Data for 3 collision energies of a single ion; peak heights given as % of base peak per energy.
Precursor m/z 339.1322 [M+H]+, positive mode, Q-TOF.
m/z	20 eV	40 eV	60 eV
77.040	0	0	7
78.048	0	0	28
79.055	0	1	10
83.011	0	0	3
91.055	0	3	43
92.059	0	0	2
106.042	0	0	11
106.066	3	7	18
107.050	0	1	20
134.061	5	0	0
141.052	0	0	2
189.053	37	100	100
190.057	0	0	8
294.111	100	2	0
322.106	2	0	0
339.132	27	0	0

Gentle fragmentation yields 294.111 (C16H15F3NO+) as the main ion, while stronger fragmentation makes 189.053 (C9H8F3O+) the main ion.
Question: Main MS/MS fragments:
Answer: 294.111 C16H15F3NO+; 189.053 C9H8F3O+
Question: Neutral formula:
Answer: C17H17F3N2O2
Question: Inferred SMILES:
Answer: NC(=O)C(NCc1cccc(OCC(F)(F)F)c1)c1ccccc1
Question: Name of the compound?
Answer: 2-phenyl-2-({[3-(2,2,2-trifluoroethoxy)phenyl]methyl}amino)acetamide
